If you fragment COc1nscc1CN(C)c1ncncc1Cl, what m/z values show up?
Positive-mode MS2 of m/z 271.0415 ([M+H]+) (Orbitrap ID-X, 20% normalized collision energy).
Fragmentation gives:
128.0160 | 1.00 "C5H6NOS+"
271.0417 | 0.51 "C10H12ClN4OS+"
144.0320 | 0.09 "C5H7ClN3+"
142.0163 | 0.06 "C5H5ClN3+"
101.0051 | 0.03
